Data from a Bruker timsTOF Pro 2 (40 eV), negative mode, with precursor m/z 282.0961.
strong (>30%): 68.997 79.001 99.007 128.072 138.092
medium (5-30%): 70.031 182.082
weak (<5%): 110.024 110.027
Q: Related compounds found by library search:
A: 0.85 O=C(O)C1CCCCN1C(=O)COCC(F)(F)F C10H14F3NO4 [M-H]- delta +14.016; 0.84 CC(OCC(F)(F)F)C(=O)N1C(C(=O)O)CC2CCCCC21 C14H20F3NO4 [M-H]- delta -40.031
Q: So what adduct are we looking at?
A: [M-H]-
Q: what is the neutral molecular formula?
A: C11H16F3NO4
Q: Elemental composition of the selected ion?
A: C11H15F3NO4-
Q: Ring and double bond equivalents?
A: 3
Q: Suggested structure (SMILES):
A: CC1(C(=O)O)CCN(C(=O)CCOCC(F)(F)F)C1
